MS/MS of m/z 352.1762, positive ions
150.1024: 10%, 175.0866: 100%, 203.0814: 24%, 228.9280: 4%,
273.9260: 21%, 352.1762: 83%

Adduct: [M+H]+
Candidate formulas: C15H26FNO7 (-1.2 ppm), C19H21N5O2 (-1.7 ppm), C11H23ClFN9O (-2.5 ppm), C13H27Cl2N7 (-4.5 ppm); 20 CHNOPSFCl formulas within 5 ppm
Composition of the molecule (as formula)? C19H21N5O2
Top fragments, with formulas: 203.0814 C11H11N2O2+, 175.0866 C10H11N2O+, 150.1024 C8H12N3+
Rings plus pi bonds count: 12
Substructures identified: amide; benzene ring; imidazole; pyrimidine
Output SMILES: CCn1c(=O)n(CC(=O)Nc2cnc(CC3CC3)nc2)c2ccccc21
Instrument: Orbitrap ID-X
CE: NCE 20
